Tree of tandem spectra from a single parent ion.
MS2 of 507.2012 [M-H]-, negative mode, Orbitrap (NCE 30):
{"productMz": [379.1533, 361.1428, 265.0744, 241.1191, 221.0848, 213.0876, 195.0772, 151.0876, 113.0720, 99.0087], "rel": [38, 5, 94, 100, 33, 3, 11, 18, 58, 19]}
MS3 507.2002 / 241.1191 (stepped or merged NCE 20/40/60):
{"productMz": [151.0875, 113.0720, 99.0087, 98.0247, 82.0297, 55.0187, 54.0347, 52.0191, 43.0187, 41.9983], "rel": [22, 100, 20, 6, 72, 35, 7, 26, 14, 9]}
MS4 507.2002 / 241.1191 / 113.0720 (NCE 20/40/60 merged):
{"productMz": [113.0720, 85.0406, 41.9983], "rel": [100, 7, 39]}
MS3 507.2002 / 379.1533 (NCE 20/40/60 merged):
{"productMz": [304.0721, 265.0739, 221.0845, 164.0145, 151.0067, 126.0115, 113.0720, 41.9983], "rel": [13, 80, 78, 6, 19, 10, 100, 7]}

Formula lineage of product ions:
C24H32ClN4O6-, minus C13H15ClN2O2 gives C11H17N2O4-, minus C6H8O3 gives C5H9N2O-
C24H32ClN4O6-, minus C6H8O3 gives C18H24ClN4O3-
{"formula": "C24H33ClN4O6", "class": "Carboxylic acids and derivatives / Amino acids, peptides, and analogues", "smiles": "CCOC1OC(=O)CC1NC(=O)C1CCCN1C(=O)C(NC(=O)c1ccc(N)c(Cl)c1)C(C)(C)C", "name": "Belnacasan"}
